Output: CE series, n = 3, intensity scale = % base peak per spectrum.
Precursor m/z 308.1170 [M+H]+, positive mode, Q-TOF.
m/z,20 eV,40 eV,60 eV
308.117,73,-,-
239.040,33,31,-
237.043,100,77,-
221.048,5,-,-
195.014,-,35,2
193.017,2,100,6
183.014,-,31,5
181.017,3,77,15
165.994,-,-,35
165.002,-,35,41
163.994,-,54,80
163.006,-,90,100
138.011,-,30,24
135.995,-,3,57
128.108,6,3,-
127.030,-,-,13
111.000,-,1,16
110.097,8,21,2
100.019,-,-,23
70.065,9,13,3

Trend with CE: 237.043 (C11H10ClN2O2+) dominant early, 163.006 (C8H4ClN2+) dominant late.
Q: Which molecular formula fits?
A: C15H18ClN3O2
Q: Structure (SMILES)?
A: CN(CC(O)Cn1cnc2c(Cl)cccc2c1=O)C1CC1
